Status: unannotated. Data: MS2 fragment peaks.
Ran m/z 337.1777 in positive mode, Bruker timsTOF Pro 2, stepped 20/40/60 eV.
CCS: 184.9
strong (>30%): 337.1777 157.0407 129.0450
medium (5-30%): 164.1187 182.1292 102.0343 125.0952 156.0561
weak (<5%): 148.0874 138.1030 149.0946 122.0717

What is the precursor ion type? [M+H]+. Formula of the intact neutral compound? C18H20N6O. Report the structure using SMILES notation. CC(C)c1nc2n(n1)CC(NC(=O)c1cccc3nccnc13)CC2. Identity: N-[2-(propan-2-yl)-5H,6H,7H,8H-[1,2,4]triazolo[1,5-a]pyridin-6-yl]quinoxaline-5-carboxamide.
